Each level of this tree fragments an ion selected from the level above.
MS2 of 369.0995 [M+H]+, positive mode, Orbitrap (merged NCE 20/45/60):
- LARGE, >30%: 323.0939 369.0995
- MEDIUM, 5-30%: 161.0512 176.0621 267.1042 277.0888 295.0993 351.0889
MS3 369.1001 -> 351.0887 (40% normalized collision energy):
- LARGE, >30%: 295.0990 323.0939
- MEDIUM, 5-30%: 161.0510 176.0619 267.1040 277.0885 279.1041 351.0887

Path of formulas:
C18H14FN4O4+ -(H2O)-> C18H12FN4O3+
Chemical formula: C18H13FN4O4. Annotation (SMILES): O=C(O)c1ccc(Nc2nc(Nc3cccc(C(=O)O)c3)ncc2F)cc1.
